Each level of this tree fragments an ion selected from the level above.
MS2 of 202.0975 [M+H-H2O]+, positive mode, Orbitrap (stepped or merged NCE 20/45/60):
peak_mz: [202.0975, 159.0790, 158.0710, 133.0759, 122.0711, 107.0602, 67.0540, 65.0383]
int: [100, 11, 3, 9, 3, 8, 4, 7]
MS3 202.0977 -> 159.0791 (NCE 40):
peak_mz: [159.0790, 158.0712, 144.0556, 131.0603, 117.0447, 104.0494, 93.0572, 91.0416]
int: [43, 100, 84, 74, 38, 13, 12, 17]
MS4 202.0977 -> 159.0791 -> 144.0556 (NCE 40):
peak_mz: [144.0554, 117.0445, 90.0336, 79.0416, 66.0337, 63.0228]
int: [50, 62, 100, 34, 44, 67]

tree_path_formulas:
C11H12N3O+ -(C2H3O)-> C9H9N3+ -(CH3)-> C8H6N3+
Question: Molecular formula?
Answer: C11H13N3O2
Question: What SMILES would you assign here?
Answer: Cc1cc(C(=O)O)c(C)n1-c1ccn(C)n1
